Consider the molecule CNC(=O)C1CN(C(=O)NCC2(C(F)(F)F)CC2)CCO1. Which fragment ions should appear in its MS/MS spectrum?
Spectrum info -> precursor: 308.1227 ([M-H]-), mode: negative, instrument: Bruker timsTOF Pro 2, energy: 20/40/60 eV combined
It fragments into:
+++ [> 30 %]: 143.083 [C6H11N2O2-]
++ [5–30 %]: 86.025 [C3H4NO2-], 88.040 [C3H6NO2-], 109.041 [C5H5N2O-], 125.072 [C6H9N2O-], 308.123 [C12H17F3N3O3-]
+ [≤ 5 %]: 86.060 [C4H8NO-], 100.040 [C4H6NO2-], 207.075 [C8H10F3N2O-]
CCS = 164.6
